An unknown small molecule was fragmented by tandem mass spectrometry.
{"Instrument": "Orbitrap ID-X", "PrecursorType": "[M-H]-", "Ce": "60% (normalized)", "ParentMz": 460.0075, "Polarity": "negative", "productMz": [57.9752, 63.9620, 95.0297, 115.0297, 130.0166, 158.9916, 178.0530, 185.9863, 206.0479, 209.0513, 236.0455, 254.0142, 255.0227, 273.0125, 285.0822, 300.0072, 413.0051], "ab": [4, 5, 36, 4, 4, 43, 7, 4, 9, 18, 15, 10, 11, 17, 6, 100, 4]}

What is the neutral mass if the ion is [M-H]-? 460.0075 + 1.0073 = 461.0148 Da.
Of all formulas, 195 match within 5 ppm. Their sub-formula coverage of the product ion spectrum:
C21H9FN5O3PS 0.0 ppm, 98%
C13H10F6N5O3PS +0.3 ppm, 98%
C22H9ClFN5O2S -0.4 ppm, 98%
C19H12FN3O6S2 -0.8 ppm, 100%
C14H13ClFN7O4S2 +1.0 ppm, 100%
Parsimony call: C19H12FN3O6S2 (-0.8 ppm, RDBE 15) beats C14H13ClFN7O4S2, which covers the fragments equally but needs more heteroatom kinds.
Top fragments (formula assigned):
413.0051 C19H10FN2O4S2-, loss of HNO2
255.0227 C13H7N2O2S-, loss of C6H4FNO4S
185.9863 C6H4NO4S-, loss of C13H7FN2O2S
115.0297 C7H3N2-, loss of C12H8FNO6S2
95.0297 C6H4F-, loss of C13H7N3O6S2
63.9620 O2S-, loss of C19H11FN3O4S
Structural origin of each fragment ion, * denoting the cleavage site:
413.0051 *c1cccc(S(=O)(=O)n2cccc2C=C(C#N)S(=O)(=O)c2ccc(F)cc2)c1
185.9863 *S(=O)(=O)c1cccc([N+](=O)[O-])c1
115.0297 *C(C#N)=Cc1cccn1*
95.0297 *c1ccc(F)cc1
Name: AMZ30; Formula: C19H12FN3O6S2; SMILES: O=S(=O)(C(C#N)=Cc1cccn1S(=O)(=O)c1cccc([N+](=O)[O-])c1)c1ccc(F)cc1
